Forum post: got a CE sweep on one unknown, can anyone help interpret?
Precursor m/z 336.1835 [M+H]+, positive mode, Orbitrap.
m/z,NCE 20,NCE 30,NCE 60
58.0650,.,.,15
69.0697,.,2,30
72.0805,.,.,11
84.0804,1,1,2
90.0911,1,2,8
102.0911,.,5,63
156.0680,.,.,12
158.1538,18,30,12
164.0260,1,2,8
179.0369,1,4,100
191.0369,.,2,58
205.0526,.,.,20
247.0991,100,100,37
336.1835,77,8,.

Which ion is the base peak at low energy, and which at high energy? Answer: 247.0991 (C14H16ClN2+) and 179.0369 (C9H8ClN2+), respectively.
Determine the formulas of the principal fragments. 247.0991 C14H16ClN2+, 205.0526 C11H10ClN2+, 191.0369 C10H8ClN2+, 179.0369 C9H8ClN2+, 158.1538 C9H20NO+, 156.0680 C10H8N2+, 102.0911 C5H12NO+, 72.0805 C4H10N+
Formula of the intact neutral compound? C18H26ClN3O
What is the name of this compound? Hydroxychloroquine
Resolved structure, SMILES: CCN(CCO)CCCC(C)Nc1ccnc2cc(Cl)ccc12
